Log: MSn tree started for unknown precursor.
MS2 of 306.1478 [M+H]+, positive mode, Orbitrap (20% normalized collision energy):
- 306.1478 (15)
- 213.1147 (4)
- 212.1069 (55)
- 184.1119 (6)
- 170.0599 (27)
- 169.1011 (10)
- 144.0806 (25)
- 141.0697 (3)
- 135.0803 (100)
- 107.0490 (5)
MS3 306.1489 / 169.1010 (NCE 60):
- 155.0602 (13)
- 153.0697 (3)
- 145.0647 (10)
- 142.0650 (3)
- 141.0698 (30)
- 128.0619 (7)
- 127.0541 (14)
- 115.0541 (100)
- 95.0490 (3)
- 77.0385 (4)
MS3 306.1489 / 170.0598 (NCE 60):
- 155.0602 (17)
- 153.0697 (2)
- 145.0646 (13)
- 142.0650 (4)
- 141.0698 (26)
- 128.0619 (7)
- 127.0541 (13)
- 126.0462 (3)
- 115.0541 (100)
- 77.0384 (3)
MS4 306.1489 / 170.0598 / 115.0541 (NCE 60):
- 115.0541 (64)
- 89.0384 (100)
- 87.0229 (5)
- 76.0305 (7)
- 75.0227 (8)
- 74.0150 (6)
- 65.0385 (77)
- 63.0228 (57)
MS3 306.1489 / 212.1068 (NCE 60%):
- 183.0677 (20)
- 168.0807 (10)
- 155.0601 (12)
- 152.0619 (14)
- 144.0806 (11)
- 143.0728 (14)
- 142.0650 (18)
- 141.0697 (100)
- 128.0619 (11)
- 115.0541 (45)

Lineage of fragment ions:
C20H20NO2+, minus C9H12O gives C11H8NO+, minus C2HNO gives C9H7+
C20H20NO2+, minus C6H6O gives C14H14NO+
Formula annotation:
C20H19NO2
Top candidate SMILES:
CCC(Oc1ccccc1)C(=O)Nc1cccc2ccccc12
